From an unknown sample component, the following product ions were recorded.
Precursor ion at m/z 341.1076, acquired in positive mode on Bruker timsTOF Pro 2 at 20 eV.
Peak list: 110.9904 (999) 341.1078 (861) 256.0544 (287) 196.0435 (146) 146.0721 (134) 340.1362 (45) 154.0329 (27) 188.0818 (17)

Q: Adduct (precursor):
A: [M+H]+
Q: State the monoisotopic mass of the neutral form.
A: 340.0994
Q: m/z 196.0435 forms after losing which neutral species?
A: C8H7N3
Q: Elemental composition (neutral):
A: C17H16N4O2S
Q: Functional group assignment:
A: amide; benzene ring; morpholine; thiophene
Q: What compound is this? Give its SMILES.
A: O=C(c1ccsc1)N1CCOCC1c1ncnn1-c1ccccc1
